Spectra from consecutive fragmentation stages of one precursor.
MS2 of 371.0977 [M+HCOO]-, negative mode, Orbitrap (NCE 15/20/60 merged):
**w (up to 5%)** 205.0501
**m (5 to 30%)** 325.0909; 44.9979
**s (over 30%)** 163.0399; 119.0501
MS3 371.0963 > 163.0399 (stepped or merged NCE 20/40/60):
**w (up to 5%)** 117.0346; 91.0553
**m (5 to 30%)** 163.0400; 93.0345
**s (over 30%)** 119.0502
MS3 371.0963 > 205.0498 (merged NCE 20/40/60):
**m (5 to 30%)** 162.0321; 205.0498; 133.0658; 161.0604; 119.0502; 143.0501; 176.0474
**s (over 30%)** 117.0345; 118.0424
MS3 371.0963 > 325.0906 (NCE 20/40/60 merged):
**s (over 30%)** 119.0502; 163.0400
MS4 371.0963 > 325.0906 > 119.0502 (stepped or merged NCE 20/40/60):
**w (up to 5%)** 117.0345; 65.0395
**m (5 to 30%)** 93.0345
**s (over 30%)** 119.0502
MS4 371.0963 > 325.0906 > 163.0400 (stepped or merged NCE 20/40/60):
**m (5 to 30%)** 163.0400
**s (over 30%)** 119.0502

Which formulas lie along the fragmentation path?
C16H19O10- -(C7H12O7)-> C9H7O3-
C16H19O10- -(C5H10O6)-> C11H9O4-
C16H19O10- -(CH2O2)-> C15H17O8- -(C7H10O7)-> C8H7O-
C16H19O10- -(CH2O2)-> C15H17O8- -(C6H10O5)-> C9H7O3-
Which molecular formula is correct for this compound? C15H18O8
State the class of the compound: Organooxygen compounds / Carbohydrates and carbohydrate conjugates
Natural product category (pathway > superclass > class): Shikimates and Phenylpropanoids > Phenylpropanoids (C6-C3)
SMILES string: O=C(O)C=Cc1ccc(OC2OC(CO)C(O)C(O)C2O)cc1
Compound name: 4-O-beta-D-glucosyl-4-coumaric acid
